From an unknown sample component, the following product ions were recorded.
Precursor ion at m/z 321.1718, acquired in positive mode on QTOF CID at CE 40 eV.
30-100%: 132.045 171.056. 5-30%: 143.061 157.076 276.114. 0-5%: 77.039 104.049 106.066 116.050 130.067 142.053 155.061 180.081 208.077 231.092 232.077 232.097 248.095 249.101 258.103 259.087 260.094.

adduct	[M+H]+
neutral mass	320.1637
precursor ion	C19H21N4O+
fragments	276.114 C17H14N3O+, 171.056 C10H7N2O+, 157.076 C10H9N2+, 143.061 C9H7N2+, 132.045 C8H6NO+
neutral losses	C2H7N (dimethylamine or ethylamine) to 276.114
formula	C19H20N4O
groups	amide; secondary amine; benzene ring; pyrazole
smiles	CCNCc1ccccc1NC(=O)c1cccc(-n2cccn2)c1
